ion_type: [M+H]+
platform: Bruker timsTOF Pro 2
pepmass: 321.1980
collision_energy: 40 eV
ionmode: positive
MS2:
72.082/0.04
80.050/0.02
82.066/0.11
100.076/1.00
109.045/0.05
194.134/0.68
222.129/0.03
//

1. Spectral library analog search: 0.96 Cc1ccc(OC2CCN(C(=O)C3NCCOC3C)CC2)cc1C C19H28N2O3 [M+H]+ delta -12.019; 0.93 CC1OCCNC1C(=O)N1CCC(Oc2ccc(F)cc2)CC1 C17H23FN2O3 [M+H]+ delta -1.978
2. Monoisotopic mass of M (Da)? 320.1900
3. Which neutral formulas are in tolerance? C11H25FN8S (+0.1 ppm), C18H25FN2O2 (+2.2 ppm), C16H33O2PS (-9.9 ppm); 20 CHNOPSFCl formulas within 10 ppm
4. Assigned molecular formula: C18H25FN2O2
5. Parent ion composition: C18H26FN2O2+
6. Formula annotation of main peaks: 194.134 C12H17FN+; 109.045 C7H6F+; 100.076 C5H10NO+; 82.066 C5H8N+; 72.082 C4H10N+
7. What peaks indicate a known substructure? 109.045 = fluorobenzyl
8. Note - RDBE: 7
9. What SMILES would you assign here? C1CN(C(=O)C2NCCOC2C)CCC1Cc1ccccc1F
